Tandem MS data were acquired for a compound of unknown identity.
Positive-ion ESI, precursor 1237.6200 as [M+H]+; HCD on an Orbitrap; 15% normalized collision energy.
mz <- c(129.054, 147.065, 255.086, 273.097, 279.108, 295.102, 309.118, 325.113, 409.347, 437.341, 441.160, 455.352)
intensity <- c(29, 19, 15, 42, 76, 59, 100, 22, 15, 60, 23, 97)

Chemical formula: C59H96O27
Chemical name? Cauloside F
Molecular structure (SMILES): CC1OC(OCC2OC(OCC3OC(OC(=O)C45CCC(C)(C)CC4C4=CCC6C7(C)CCC(OC8OCC(O)C(O)C8OC8OC(CO)C(O)C(O)C8O)C(C)(CO)C7CCC6(C)C4(C)CC5)C(O)C(O)C3O)C(O)C(O)C2O)C(O)C(O)C1O
Which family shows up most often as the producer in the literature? Ranunculaceae
